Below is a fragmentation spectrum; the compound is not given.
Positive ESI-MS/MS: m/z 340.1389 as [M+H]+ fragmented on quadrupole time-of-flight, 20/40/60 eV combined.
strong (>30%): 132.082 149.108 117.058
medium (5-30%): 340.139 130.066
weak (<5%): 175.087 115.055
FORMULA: C15H16F3N5O
SMILES: Cn1cc(NC(=O)NC2CCCc3cccnc32)c(C(F)(F)F)n1
